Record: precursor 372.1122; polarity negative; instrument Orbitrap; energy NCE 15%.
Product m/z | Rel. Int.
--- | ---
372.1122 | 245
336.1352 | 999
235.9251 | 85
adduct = [M+Cl]-
candidate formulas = C10H21FN7O3P (+0.1 ppm), C11H21ClFN7O2 (-0.4 ppm), C19H19N3O3 (+0.5 ppm), C12H24F4NO3P (-0.6 ppm), C13H20N7O2P (+3.5 ppm); 26 CHNOPSFCl formulas within 5 ppm
formula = C19H19N3O3
groups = amide, benzene ring, pyridine
smiles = Cc1ccc(C(=O)NCCCNc2cc(=O)oc3ccccc23)cn1
